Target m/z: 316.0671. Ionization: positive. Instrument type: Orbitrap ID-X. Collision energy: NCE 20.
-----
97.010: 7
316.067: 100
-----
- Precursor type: [M+H]+
- Candidate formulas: C16H14ClN3S (+0.4 ppm), C12H15FN3O2PS (-2.7 ppm), C13H15ClFN3OS (-3.2 ppm); 28 CHNOPSFCl formulas within 5 ppm
- Identify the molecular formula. C16H14ClN3S
- Structure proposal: Clc1cccc(Nc2ncnc3sc4c(c23)CCCC4)c1
